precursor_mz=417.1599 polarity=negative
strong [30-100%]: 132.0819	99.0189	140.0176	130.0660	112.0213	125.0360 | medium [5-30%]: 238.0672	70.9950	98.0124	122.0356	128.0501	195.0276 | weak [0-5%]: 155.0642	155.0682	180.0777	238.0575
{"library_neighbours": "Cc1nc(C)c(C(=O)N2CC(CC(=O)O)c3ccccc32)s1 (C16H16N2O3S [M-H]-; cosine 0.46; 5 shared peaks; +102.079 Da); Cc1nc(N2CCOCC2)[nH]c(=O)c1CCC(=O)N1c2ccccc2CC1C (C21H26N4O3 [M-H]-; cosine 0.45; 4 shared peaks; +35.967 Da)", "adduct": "[M+HCOO]-", "neutral_mass": "372.1620", "candidate_formulas": "C19H24N4O2S (-0.8 ppm), C18H28O6S (+2.8 ppm), C12H21FN10OS (+3.3 ppm); 81 CHNOPSFCl formulas within 10 ppm", "formula": "C19H24N4O2S", "groups": "amide; urea; benzene ring; thiazole", "smiles": "Cc1nc(C)c(C(C)NC(=O)NCC(=O)N2CCCc3ccccc32)s1", "instrument": "Bruker timsTOF Pro 2", "collision_energy": "60 eV", "ccs": "194.8"}
